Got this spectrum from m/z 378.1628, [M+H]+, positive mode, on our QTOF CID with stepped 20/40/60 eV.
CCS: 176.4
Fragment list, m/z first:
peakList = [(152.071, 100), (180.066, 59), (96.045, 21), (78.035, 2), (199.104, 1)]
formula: C19H21F2N3O3
smiles: c1(=O)ccccn1CC(C)(O)C(=O)N1CCN(c2c(F)cccc2F)CC1
